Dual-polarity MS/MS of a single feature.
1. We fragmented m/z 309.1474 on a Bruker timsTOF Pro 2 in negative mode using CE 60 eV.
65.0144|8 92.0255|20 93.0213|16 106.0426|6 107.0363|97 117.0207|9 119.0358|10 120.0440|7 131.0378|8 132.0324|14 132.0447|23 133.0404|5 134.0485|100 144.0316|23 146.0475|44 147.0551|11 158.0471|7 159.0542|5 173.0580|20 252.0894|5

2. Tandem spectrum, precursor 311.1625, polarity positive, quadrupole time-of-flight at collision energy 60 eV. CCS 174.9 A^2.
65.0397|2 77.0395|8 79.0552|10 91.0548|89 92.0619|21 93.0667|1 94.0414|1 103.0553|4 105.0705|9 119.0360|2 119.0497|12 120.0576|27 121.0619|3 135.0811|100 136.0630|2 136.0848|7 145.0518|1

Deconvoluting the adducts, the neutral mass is 310.1547 from 309.1474 as [M-H]-; 310.1552 from 311.1625 as [M+H]+.
Predicted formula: C16H18N6O. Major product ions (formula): from the [M+H]+ precursor, 135.0811 C9H11O+; 119.0497 C8H7O+; 105.0705 C8H9+; 91.0548 C7H7+; 79.0552 C6H7+. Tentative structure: COc1ccc(CNc2ncnc(-n3cccn3)c2N)cc1C.
